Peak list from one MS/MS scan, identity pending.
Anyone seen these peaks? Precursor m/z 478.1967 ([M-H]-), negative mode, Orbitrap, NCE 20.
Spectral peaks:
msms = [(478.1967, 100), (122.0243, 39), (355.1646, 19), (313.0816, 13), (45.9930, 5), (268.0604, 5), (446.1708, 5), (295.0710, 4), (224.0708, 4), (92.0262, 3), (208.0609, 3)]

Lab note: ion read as [M-H]-, so M = 478.1967 + 1.0073 = 479.2040 Da.
Got 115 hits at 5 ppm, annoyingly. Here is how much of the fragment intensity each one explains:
C19H26FN9O5 -0.2 ppm, 95%
C21H30ClN7O4 -1.7 ppm, 96%
C26H29N3O6 -3.5 ppm, 100%
Formula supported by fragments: C26H29N3O6, -3.5 ppm, RDBE 14.
Product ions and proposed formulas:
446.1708 C25H24N3O5-, loss of methanol (CH4O)
355.1646 C20H23N2O4-, loss of C6H5NO2
313.0816 C16H13N2O5-, loss of C10H15NO
295.0710 C16H11N2O4-, loss of C10H17NO2
268.0604 C15H10NO4-, loss of C11H18N2O2
122.0243 C6H4NO2-, loss of C20H24N2O4
45.9930 NO2-, loss of C26H28N2O4
Cleaved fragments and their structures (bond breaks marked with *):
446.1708 *C(=O)C1=C(C)NC(C)=C(C(=O)OCCN(C)Cc2ccccc2)C1c1cccc([N+](=O)[O-])c1
355.1646 *C1C(C(=O)OC)=C(C)NC(C)=C1C(=O)OCCN(C)Cc1ccccc1
313.0816 *C(=O)C1=C(C)NC(C)=C(C(=O)OC)C1c1cccc([N+](=O)[O-])c1
122.0243 *c1cccc([N+](=O)[O-])c1
Name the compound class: Organoheterocyclic compounds > Pyridines and derivatives > Hydropyridines
Identified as Nicardipine (C26H29N3O6); SMILES: COC(=O)C1=C(C)NC(C)=C(C(=O)OCCN(C)Cc2ccccc2)C1c1cccc([N+](=O)[O-])c1
